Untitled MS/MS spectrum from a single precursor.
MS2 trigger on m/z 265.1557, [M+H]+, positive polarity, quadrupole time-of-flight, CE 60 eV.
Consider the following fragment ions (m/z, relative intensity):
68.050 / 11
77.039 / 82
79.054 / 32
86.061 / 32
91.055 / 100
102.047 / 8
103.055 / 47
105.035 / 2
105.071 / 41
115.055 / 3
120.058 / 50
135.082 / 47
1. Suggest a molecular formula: C14H20N2O3
2. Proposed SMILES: COc1cc(CNC(=O)C2CC(O)CN2)ccc1C
